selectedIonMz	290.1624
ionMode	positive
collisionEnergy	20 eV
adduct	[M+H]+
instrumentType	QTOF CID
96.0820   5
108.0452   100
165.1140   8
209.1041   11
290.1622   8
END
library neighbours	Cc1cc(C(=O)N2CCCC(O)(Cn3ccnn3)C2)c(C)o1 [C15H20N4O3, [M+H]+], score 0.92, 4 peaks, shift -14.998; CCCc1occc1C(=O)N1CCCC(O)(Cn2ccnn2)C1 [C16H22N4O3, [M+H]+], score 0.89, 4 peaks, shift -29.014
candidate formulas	C13H24ClN3O2 (-2.0 ppm), C14H19N5O2 (+4.3 ppm), C9H17F2N9 (-8.2 ppm), C9H19F4N5O (+8.8 ppm); 15 CHNOPSFCl formulas within 10 ppm
formula	C14H19N5O2
smiles	Cn1cccc1C(=O)N1CCCC(O)(Cn2ccnn2)C1
